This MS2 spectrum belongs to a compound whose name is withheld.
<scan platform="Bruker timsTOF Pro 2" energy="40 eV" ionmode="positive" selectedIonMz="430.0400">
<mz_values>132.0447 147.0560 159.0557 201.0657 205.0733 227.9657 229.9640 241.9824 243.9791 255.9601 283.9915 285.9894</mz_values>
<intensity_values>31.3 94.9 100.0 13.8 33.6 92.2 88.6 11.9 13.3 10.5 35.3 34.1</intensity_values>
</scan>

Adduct [M+H]+ -> M = 430.0400 - 1.0073 = 429.0327 Da
Elemental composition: C19H16BrN3O4, +0.7 ppm, RDBE 13.
MS2 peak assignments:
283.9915 C11H11BrNO3+, loss of C8H6N2O
227.9657 C8H7BrNO2+, loss of C11H10N2O2
205.0733 C11H11NO3+, loss of C8H6BrN2O
201.0657 C11H9N2O2+, loss of C8H8BrNO2
159.0557 C9H7N2O+, loss of C10H10BrNO3
147.0560 C8H7N2O+, loss of C11H10BrNO3
132.0447 C8H6NO+, loss of C11H11BrN2O3
Bond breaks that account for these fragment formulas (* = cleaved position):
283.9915 *CCC(=O)Nc1cc2c(cc1Br)OCCO2
227.9657 *Nc1cc2c(cc1Br)OCCO2
205.0733 *CCC(=O)Nc1cc2c(cc1*)OCCO2
201.0657 *C(=O)CCn1ncc(=O)c2ccccc21
The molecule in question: N-(7-bromo-2,3-dihydro-1,4-benzodioxin-6-yl)-3-(4-oxo-1,4-dihydrocinnolin-1-yl)propanamide (C19H16BrN3O4), SMILES O=C(CCn1ncc(=O)c2ccccc21)Nc1cc2c(cc1Br)OCCO2.
